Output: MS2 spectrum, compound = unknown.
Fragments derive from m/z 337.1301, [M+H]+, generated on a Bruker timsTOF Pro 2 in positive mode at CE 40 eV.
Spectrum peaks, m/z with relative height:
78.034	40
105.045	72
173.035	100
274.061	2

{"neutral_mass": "336.1222", "precursor_ion": "C18H17N4O3+", "formula": "C18H16N4O3", "groups": "amide; benzene ring; pyridine; pyrimidine", "smiles": "c1nc2ccccn2c(=O)c1C(=O)Nc1cccc(C(=O)N(C)C)c1"}
